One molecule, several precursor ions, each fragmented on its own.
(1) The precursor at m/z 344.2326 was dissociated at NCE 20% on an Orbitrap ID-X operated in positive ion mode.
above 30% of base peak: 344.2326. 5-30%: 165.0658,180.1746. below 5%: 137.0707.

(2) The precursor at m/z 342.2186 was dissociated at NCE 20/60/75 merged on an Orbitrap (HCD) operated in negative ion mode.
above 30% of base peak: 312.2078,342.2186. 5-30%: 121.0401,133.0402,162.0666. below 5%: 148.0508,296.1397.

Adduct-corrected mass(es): 343.2253 from 344.2326 as [M+H]+; 343.2259 from 342.2186 as [M-H]-.
Formula	C20H29N3O2
Fragments	from the [M+H]+ precursor, 180.1746 C12H22N+, 165.0658 C8H9N2O2+, 137.0707 C7H9N2O+
Smiles	C1C2CC3CC1CC(CN(C)C(=O)c1cn[nH]c1C1CCOC1)(C2)C3
